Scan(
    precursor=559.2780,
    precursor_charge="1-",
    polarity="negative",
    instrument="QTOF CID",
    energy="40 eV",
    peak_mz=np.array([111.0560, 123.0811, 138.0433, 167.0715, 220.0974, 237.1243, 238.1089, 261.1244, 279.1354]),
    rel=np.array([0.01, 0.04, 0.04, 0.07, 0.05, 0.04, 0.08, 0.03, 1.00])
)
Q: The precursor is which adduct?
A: [2M-H]-
Q: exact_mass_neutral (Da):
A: 280.1423
Q: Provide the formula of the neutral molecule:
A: C14H20N2O4
Q: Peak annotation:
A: 279.1354 C14H19N2O4-; 238.1089 C12H16NO4-; 220.0974 C12H14NO3-; 167.0715 C9H11O3-; 138.0433 C6H6N2O2-
Q: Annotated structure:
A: Cc1noc(C)c1NC(=O)CC1CCC(C(=O)O)CC1
